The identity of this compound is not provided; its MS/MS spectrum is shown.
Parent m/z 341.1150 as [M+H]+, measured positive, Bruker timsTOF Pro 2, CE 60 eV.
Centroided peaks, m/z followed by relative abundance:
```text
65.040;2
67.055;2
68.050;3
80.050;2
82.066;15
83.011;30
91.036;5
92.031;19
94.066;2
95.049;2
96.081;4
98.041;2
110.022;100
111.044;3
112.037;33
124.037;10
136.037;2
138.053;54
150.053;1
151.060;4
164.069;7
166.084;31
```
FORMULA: C13H19F3N2O3S
GROUPS: tertiary amine, sulfonamide, piperidine, furan, trifluoromethyl
SMILES: Cc1cc(S(=O)(=O)NC2CCN(CC(F)(F)F)CC2)c(C)o1
